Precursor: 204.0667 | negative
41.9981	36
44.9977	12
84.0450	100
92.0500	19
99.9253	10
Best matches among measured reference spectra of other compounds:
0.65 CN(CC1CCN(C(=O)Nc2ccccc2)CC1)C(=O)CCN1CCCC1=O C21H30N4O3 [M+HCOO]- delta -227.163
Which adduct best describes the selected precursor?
[M-H]-
Which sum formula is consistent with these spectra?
C11H11NO3
What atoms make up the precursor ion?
C11H10NO3-
Exercise: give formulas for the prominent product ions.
92.0500 C6H6N-; 84.0450 C4H6NO-; 44.9977 CHO2-; 41.9981 CNO-
Does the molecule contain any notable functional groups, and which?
carboxylic acid; amide; benzene ring
Canonical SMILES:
O=C(O)c1cccc(NC(=O)C2CC2)c1
Instrument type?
Orbitrap ID-X
CE:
NCE 60
